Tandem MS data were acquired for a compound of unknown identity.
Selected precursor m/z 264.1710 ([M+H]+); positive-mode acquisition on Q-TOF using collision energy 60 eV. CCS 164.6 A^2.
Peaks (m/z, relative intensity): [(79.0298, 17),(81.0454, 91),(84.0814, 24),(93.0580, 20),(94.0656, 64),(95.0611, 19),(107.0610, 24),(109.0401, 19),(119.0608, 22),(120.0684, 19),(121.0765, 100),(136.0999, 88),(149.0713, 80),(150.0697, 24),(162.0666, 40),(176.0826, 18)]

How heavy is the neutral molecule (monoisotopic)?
263.1634
Annotated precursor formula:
C14H22N3O2+
Neutral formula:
C14H21N3O2
Ring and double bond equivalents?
6
Substructures:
amide; methoxy; pyrimidine
Compound:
2-tert-butyl-5-[2-(methoxymethyl)azetidine-1-carbonyl]pyrimidine
What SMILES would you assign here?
COCC1CCN1C(=O)c1cnc(C(C)(C)C)nc1
